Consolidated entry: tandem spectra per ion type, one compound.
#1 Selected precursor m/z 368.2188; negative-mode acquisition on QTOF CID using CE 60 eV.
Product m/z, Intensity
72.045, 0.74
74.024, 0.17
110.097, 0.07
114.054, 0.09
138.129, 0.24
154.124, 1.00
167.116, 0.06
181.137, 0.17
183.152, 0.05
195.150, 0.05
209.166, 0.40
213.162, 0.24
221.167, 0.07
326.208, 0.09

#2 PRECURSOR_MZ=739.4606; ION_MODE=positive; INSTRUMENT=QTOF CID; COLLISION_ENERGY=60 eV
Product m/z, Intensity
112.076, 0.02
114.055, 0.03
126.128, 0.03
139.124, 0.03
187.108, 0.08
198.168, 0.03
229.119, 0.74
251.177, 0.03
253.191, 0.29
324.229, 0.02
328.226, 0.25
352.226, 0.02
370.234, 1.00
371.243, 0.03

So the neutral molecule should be 369.2261 from 368.2188 as [M-H]-, 369.2267 from 739.4606 as [2M+H]+.
{"formula": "C18H31N3O5", "fragments": "from the [2M+H]+ precursor, 370.234 C18H32N3O5+, 253.191 C14H25N2O2+, 251.177 C14H23N2O2+, 229.119 C10H17N2O4+, 187.108 C8H15N2O3+", "smiles": "CC(=O)N(CC(=O)O)CC1CN(CC(=O)NC2CCC(C)CC2)CCO1"}
